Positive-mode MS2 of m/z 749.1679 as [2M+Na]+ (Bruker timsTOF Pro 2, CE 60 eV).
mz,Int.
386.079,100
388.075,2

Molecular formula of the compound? C16H17N3O5S
What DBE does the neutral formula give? 10
